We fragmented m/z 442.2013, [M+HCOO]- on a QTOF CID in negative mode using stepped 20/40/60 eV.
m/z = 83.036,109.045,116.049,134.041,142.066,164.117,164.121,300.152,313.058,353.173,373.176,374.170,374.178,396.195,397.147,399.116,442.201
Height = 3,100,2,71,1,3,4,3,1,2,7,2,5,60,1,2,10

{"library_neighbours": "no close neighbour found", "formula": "C20H24FN7O", "fragments": "396.195 C20H23FN7O-; 134.041 C8H5FN-; 109.045 C7H6F-", "smiles": "Cc1nnnn1C(Cc1ccc(F)cc1)C(=O)N1CCC(Cc2cnn(C)c2)C1"}
